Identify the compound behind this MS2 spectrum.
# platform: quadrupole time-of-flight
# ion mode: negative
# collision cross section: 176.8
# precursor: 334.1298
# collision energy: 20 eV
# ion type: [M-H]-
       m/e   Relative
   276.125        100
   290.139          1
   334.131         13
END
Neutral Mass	335.1369
Precursor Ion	C17H20NO6-
Fragments	276.125 C15H18NO4-
Formula	C17H21NO6
Rdbe	8
Groups	carboxylic acid; amide; benzene ring; morpholine
Smiles	O(CC(=O)O)c1ccc(C(=O)N2CCOCC2C2CCCO2)cc1
